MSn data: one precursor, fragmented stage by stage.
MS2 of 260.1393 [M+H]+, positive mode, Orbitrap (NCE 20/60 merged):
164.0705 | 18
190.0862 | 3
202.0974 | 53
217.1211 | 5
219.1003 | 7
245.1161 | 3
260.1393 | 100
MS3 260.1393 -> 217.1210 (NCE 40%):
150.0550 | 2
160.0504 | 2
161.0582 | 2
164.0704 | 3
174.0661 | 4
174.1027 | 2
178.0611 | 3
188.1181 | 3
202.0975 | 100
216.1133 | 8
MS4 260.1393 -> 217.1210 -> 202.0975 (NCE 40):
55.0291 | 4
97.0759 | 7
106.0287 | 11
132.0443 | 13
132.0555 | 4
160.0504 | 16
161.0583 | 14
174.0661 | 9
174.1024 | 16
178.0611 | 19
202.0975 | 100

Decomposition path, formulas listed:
C14H18N3O2+ -(C2H3O)-> C12H15N3O+ -(CH3)-> C11H12N3O+
{"formula": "C14H17N3O2", "smiles": "COc1cc(OC)cc(-c2nnc3n2CCCC3)c1"}
